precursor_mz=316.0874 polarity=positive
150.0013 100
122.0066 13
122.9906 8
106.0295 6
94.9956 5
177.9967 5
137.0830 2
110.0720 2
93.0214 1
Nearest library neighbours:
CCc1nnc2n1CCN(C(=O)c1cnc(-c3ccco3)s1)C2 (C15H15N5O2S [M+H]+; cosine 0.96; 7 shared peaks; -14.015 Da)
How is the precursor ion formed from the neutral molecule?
[M+H]+
Which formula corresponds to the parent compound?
C14H13N5O2S
Write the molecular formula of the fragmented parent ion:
C14H14N5O2S+
What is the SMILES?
Cc1nnc2n1CCN(C(=O)c1cnc(-c3ccco3)s1)C2
Name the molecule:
2-(furan-2-yl)-5-{3-methyl-5H,6H,7H,8H-[1,2,4]triazolo[4,3-a]pyrazine-7-carbonyl}-1,3-thiazole
Instrument:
Bruker timsTOF Pro 2
Which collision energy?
60 eV
Collision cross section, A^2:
175.9
